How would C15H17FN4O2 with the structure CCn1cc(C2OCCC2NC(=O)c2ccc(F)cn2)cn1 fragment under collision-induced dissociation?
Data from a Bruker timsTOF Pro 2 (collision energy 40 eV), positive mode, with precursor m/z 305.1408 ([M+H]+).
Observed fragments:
80.0498:7[C5H6N+] 81.0450:13[C4H5N2+] 92.0503:6 96.0249:100[C5H3FN+] 107.0611:6 109.0766:42 119.0612:18 123.0924:8 124.0199:44[C6H3FNO+] 135.0884:19 137.0718:12 137.1085:5 139.0230:5 147.0923:15 163.1109:19 165.0467:6[C8H6FN2O+] 165.1036:5 191.0620:18[C10H8FN2O+] 241.0891:9[C13H10FN4+] 269.1203:4[C15H14FN4+]
